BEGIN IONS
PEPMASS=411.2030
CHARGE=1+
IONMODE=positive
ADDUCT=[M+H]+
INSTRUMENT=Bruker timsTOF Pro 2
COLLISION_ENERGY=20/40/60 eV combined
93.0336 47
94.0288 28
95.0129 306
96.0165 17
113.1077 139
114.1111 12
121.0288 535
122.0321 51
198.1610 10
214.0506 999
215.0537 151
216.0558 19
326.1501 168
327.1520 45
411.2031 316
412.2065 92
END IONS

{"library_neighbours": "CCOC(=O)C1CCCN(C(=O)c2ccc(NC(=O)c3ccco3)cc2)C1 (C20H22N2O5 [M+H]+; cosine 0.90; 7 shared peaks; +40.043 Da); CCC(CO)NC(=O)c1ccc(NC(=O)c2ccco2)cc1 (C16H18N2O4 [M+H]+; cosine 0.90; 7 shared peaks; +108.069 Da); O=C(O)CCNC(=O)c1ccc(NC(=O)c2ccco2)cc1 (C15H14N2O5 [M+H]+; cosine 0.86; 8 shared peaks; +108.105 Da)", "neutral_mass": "410.1954", "formula": "C22H26N4O4", "fragments": "326.1501 C18H20N3O3+; 214.0506 C12H8NO3+; 113.1077 C6H13N2+; 95.0129 C5H3O2+; 93.0336 C6H5O+", "rdbe": "12", "groups": "amide, tertiary amine, benzene ring, piperazine, furan", "smiles": "CC(C(=O)NC1CC1)N1CCN(C(=O)c2ccc(NC(=O)c3ccco3)cc2)CC1", "name": "N-(4-{4-[1-(cyclopropylcarbamoyl)ethyl]piperazine-1-carbonyl}phenyl)furan-2-carboxamide"}
